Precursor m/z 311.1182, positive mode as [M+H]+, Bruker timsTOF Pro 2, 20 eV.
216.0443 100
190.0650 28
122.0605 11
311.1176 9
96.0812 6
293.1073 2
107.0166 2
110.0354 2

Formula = C13H18N4O3S
Precursor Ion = C13H19N4O3S+
Fragments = 216.0443 C7H10N3O3S+; 190.0650 C6H12N3O2S+; 122.0605 C7H8NO+
Smiles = Cc1cc(C)c(C(=O)Nc2ccn(CCS(C)(=O)=O)n2)[nH]1
